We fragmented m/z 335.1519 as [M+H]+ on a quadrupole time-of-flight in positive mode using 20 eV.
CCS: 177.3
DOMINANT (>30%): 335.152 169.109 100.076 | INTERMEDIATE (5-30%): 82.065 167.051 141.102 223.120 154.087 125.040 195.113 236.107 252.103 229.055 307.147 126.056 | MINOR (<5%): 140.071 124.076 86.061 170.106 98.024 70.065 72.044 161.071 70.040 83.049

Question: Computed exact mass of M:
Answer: 334.1441
Question: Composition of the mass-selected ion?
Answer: C16H20FN4O3+
Question: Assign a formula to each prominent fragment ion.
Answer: 252.103 C13H15FNO3+; 169.109 C7H13N4O+; 167.051 C9H8FO2+; 140.071 C7H10NO2+; 125.040 C7H6FO+; 100.076 C5H10NO+; 82.065 C5H8N+
Question: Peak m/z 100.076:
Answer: C5H10NO+
Question: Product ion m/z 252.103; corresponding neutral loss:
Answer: C3H5N3
Question: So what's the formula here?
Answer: C16H19FN4O3
Question: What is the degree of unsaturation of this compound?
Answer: 9
Question: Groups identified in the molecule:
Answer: amide; alcohol; benzene ring; pyrrolidine; aryl fluoride
Question: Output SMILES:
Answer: O=C(CCOc1ccc(F)cc1)N1CCC(O)(Cn2ccnn2)C1
